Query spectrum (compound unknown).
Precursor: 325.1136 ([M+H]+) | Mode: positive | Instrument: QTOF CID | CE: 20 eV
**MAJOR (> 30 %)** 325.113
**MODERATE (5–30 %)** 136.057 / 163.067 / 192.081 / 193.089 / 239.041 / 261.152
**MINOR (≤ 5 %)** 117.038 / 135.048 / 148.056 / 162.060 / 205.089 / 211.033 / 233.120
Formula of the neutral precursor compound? C14H17FN4O2S
Suggested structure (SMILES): S(=O)(=O)(CCCC=C)Nc1nnn(-c2ccc(F)cc2)c1C
Exam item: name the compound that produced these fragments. N-[1-(4-fluorophenyl)-5-methyl-1H-1,2,3-triazol-4-yl]pent-4-ene-1-sulfonamide
